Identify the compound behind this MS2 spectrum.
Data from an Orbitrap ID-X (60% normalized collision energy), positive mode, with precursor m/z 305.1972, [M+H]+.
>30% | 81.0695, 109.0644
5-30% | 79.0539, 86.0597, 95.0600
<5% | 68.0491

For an [M+H]+ ion, the uncharged species has mass 305.1972 - 1.0073 = 304.1899 Da.
The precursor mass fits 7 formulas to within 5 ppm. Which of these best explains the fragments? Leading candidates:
C16H24N4O2 0.0 ppm, 100%
C9H24N10S -2.3 ppm, 50%
C13H25FN4O3 -3.8 ppm, 100%
Equal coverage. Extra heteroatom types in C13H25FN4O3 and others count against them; C16H24N4O2 stands (0.0 ppm, RDBE 7).
Interpreting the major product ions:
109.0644 C7H9O+, loss of C9H16N4O
95.0600 C5H7N2+, loss of C11H18N2O2
86.0597 C4H8NO+, loss of C12H17N3O
81.0695 C6H9+, loss of C10H16N4O2
79.0539 C6H7+, loss of C10H18N4O2
Cleavage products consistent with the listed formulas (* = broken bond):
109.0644 *C(=O)C1CCCCC1*
95.0600 *Cc1cn(C)cn1
86.0597 *N1CCCC1=O
81.0695 *C1CCCCC1*
Taken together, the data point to rac-(1R,2S)-N-[(1-methyl-1H-imidazol-4-yl)methyl]-2-(2-oxopyrrolidin-1-yl)cyclohexane-1-carboxamide (C16H24N4O2; Cn1cnc(CNC(=O)C2CCCCC2N2CCCC2=O)c1).
